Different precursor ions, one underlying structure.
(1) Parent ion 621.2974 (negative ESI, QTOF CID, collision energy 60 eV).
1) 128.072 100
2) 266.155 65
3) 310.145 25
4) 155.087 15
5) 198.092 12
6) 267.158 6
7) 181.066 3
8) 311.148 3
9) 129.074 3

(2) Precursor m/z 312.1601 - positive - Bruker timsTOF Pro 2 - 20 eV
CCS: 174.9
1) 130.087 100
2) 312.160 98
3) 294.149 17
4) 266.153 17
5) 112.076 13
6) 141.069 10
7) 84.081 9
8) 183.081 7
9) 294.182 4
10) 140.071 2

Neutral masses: 311.1523 from 621.2974 as [2M-H]-, 311.1528 from 312.1601 as [M+H]+.
Question: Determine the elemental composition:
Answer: C19H21NO3
Question: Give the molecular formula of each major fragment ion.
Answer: from the [2M-H]- precursor, 310.145 C19H20NO3-; 266.155 C18H20NO-; 198.092 C13H12NO-; 155.087 C12H11-; 128.072 C6H10NO2-
Question: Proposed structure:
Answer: O=C(O)C1CCCN(C(=O)CCc2ccc3ccccc3c2)C1
